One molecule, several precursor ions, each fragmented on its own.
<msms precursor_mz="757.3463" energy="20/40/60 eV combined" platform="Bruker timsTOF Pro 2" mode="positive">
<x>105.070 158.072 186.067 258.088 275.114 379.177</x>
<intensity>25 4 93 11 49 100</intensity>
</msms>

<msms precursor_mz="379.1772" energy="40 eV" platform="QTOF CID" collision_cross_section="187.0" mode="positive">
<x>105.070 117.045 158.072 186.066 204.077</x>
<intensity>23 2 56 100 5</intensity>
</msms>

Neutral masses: 378.1695 from 757.3463 as [2M+H]+, 378.1699 from 379.1772 as [M+H]+.
formula	C21H22N4O3
fragments	from the [2M+H]+ precursor, 379.177 C21H23N4O3+, 275.114 C13H15N4O3+, 258.088 C13H12N3O3+, 186.067 C10H8N3O+, 105.070 C8H9+
smiles	Cc1nc(-c2cccc(C(=O)OC(C)C(=O)NC(C)c3ccccc3)c2)n[nH]1
